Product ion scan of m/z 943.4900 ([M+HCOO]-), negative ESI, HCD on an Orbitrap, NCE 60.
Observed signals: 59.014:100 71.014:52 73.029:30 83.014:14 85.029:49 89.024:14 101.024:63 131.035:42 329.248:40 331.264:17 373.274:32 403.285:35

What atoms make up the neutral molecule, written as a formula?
C46H74O17
Resolved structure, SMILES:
CC(C)=CC1CC(O)(C2CCC3(C)C2CCC2C4(C=O)CCC(OC5OCC(O)C(OC6OCC(O)C(O)C6O)C5OC5OC(C)C(O)C(O)C5O)C(C)(C)C4CCC23C)C(O)O1
Best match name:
Gypenoside A
